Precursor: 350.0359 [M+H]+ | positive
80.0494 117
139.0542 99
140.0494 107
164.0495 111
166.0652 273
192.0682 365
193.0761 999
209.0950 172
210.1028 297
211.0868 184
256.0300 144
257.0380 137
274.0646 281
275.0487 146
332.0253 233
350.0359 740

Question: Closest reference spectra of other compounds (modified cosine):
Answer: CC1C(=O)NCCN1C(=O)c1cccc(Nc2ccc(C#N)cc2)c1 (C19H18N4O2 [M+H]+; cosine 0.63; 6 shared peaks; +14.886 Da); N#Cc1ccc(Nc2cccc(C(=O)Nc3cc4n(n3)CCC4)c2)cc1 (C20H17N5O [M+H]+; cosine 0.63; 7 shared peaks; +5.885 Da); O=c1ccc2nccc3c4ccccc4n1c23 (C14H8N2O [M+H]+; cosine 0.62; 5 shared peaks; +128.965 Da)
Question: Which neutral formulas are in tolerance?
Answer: C15H12ClN3O3S (-0.5 ppm), C11H10F6NO3P (-4.7 ppm), C16H7N5O3S (+4.8 ppm); 57 CHNOPSFCl formulas within 5 ppm
Question: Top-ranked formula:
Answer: C15H12ClN3O3S
Question: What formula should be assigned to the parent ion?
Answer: C15H13ClN3O3S+
Question: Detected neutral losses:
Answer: H2O (water) to 332.0253
Question: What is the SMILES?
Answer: O=C(CCl)Nc1cccc(NC2=NS(=O)(=O)c3ccccc32)c1
Question: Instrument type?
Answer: Orbitrap ID-X, MSn scans merged into one pseudo-MS2
Question: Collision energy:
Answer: merged NCE 20/40/45/60
